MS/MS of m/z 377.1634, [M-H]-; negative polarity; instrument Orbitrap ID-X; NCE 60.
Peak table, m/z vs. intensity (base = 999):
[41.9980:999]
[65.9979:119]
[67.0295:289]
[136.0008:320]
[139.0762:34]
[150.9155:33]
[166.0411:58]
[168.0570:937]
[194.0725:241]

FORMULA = C18H23FN4O4
FRAGMENTS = 139.0762 C8H11O2-; 41.9980 CNO-
RDBE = 9
SMILES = c1cc(C(=O)N2CCN(c3nc(C)c(F)c(=O)[nH]3)CC2)oc1COC(C)C
